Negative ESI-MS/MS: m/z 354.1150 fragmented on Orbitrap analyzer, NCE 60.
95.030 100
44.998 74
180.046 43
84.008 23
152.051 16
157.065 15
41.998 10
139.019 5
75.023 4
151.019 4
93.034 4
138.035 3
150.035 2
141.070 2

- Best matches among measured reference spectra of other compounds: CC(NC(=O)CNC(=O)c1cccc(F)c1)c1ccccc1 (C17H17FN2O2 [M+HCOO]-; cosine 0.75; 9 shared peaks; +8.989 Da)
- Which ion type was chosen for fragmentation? [M+HCOO]-
- Formula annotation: C19H16FNO2
- Formula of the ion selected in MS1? C20H17FNO4-
- Assigned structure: O=C(NCC(O)c1cccc2ccccc12)c1cccc(F)c1
